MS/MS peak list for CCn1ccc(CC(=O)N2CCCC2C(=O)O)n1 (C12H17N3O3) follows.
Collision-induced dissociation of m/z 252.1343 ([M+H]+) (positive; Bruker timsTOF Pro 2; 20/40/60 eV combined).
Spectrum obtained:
         m/z    rel. int.
=========================
     109.076          100
      81.045           58
     116.071           41
      70.066           37
     137.071           33
     252.135           22
     206.129           14
     155.082           12
Ion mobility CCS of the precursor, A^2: 156.7
